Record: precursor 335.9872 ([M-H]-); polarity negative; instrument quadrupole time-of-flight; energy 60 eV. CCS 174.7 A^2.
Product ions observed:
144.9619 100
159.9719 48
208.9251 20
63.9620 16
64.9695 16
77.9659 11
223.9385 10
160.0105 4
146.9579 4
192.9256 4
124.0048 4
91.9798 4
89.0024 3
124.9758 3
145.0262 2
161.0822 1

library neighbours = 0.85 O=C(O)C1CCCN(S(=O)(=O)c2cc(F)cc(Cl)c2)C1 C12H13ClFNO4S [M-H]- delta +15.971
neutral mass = 336.9942
candidate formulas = C12H13Cl2NO4S (+0.7 ppm), C9H9F5NO3PS (-4.8 ppm), C12H8N3O5PS (+6.7 ppm), C8H8F4NO7P (-8.8 ppm), C13H3ClF3N5O (-9.9 ppm); 100 CHNOPSFCl formulas within 10 ppm
formula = C12H13Cl2NO4S
fragments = 208.9251 C6H3Cl2O2S-; 144.9619 C6H3Cl2-; 63.9620 O2S-
smiles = O=C(O)C1CCN(S(=O)(=O)c2cc(Cl)cc(Cl)c2)CC1
